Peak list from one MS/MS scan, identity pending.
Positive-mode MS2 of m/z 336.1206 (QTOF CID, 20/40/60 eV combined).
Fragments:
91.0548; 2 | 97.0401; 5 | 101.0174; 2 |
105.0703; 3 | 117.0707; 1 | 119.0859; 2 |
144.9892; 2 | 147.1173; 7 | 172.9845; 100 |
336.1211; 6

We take [M+H]+, so the intact neutral weighs 336.1206 - 1.0073 = 335.1133 Da.
Accurate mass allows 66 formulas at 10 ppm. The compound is C16H21N3OS2 (+2.1 ppm, 8 rings plus double bonds).
Key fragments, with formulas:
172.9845 C5H5N2OS2+, loss of C11H17N
147.1173 C11H15+, loss of C5H7N3OS2
105.0703 C8H9+, loss of C8H13N3OS2
Parts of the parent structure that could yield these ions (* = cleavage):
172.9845 *C(=O)CSc1nnc(C)s1
147.1173 *CCc1ccc(C(C)C)cc1
The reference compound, C(CNC(=O)CSc1nnc(C)s1)c1ccc(C(C)C)cc1, has the formula C16H21N3OS2.
